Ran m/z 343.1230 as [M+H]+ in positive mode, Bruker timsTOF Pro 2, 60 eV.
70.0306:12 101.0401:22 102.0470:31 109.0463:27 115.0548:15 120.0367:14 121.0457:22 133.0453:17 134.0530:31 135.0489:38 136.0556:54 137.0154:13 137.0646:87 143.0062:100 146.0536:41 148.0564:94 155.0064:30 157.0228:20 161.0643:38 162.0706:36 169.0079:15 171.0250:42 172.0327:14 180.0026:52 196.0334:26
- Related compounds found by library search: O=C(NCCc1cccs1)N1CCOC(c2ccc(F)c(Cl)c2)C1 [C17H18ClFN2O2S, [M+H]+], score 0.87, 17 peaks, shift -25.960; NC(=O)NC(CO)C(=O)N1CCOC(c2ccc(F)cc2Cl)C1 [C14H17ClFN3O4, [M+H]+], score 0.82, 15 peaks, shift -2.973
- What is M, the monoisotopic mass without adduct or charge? 342.1146
- Candidate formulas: C16H20ClFN2O3 (+3.1 ppm), C9H23ClN8S2 (-5.4 ppm), C11H18ClF3N6O (-7.4 ppm); 79 CHNOPSFCl formulas within 10 ppm
- Formula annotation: C16H20ClFN2O3
- What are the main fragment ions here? 180.0026 C9H4ClFN+, 148.0564 C9H7FN+, 143.0062 C7H5ClF+, 137.0646 C8H8FN+, 136.0556 C8H7FN+
- What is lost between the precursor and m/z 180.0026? C7H17NO3
- How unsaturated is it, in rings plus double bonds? 7
- Structure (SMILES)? O=C(NCC1CCCO1)N1CCOC(c2ccc(F)c(Cl)c2)C1
